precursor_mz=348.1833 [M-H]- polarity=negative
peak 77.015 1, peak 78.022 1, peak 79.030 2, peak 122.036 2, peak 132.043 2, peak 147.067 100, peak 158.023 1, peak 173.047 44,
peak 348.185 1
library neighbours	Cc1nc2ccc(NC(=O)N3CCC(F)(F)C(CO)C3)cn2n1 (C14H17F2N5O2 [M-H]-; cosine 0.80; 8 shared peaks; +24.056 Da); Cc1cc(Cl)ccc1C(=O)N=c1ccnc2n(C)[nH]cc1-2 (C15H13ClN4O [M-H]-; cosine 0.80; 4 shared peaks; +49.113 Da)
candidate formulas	C20H23N5O (+0.9 ppm), C16H28FNO6 (+1.5 ppm), C9H26ClF2N9O (-3.2 ppm); 31 CHNOPSFCl formulas within 10 ppm
formula	C20H23N5O
fragments	173.047 C8H5N4O-, 147.067 C7H7N4-
smiles	Cc1nc2ccc(NC(=O)N3C(C)CC(c4ccccc4)C3C)cn2n1
instrument	Bruker timsTOF Pro 2
collision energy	40 eV
ccs	193.6
